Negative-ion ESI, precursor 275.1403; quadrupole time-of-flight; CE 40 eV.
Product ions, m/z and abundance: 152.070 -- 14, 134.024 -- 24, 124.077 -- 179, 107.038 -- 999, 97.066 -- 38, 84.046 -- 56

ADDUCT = [M-H]-
NEUTRAL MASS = 276.1474
PRECURSOR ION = C15H19N2O3-
FRAGMENTS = 124.077 C7H10NO-, 107.038 C6H5NO-, 97.066 C6H9O-, 84.046 C4H6NO-
FORMULA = C15H20N2O3
RDBE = 7
GROUPS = amide; methoxy; benzene ring
NAME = 4-(cyclopropylformamido)-N-(2-methoxyphenyl)butanamide
SMILES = COc1ccccc1NC(=O)CCCNC(=O)C1CC1
